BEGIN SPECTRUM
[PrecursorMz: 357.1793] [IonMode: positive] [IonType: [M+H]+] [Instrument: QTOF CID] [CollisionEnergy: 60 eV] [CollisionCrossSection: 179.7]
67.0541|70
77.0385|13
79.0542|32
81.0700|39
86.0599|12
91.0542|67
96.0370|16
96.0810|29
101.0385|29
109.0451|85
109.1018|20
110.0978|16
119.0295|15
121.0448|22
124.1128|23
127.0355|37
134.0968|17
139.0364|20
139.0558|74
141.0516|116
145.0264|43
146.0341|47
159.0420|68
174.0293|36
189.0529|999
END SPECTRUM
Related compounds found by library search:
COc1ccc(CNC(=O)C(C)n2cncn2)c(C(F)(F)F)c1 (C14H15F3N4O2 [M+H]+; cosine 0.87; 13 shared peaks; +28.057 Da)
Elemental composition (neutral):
C18H23F3N2O2
Deduce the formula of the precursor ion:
C18H24F3N2O2+
Structure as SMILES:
COc1ccc(CNC(=O)N2CCCC3(CCC3)C2)c(C(F)(F)F)c1
